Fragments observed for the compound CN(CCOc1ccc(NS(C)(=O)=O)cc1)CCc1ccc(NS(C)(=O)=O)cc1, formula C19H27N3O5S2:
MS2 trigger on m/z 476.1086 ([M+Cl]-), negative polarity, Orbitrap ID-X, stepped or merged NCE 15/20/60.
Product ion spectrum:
peak_list:
  185.015: 100
  78.985: 95  # CH3O2S-
  440.130: 84  # C19H26N3O5S2-
  196.043: 35  # C9H10NO2S-
  183.035: 14
  63.962: 11  # O2S-
  169.991: 10  # C6H4NO3S-
  106.029: 5  # C6H4NO-
